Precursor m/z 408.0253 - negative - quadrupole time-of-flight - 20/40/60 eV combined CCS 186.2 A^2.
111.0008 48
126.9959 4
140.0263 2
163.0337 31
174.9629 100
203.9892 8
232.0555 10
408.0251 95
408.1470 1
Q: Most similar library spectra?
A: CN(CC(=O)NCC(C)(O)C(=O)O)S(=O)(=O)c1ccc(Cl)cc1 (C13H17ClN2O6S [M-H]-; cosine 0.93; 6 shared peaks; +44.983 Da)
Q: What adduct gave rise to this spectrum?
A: [M-H]-
Q: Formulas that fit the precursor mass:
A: C25H12ClNOS (-0.6 ppm), C17H16ClN3O3S2 (+1.0 ppm), C22H10ClF2NO3 (+2.1 ppm), C25H9ClFNO2 (+4.9 ppm), C11H21Cl2N3O5S2 (+6.4 ppm); 242 CHNOPSFCl formulas within 10 ppm
Q: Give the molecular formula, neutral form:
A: C17H16ClN3O3S2
Q: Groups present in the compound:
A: amide, sulfonamide, benzene ring, thiazole, aryl chloride
Q: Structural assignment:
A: O=C(CN(C)S(=O)(=O)c1ccc(Cl)cc1)Nc1nc2c(C)cccc2s1
